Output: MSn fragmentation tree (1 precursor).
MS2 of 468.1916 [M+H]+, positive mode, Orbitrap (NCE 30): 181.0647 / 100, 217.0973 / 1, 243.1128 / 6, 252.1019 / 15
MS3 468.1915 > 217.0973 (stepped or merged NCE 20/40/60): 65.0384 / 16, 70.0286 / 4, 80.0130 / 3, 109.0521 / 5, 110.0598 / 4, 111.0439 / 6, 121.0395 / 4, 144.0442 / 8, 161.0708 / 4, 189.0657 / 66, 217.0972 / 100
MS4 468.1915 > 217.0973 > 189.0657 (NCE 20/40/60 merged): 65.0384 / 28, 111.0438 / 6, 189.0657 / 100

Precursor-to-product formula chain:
C28H26N3O4+ -(C16H13NO2)-> C12H13N2O2+ -(C2H4)-> C10H9N2O2+
Q: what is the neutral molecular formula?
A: C28H25N3O4
Q: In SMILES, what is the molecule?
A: CCOc1ccc(-c2ccc(=O)n(CCNC(=O)C3c4ccccc4Oc4ccccc43)n2)cc1
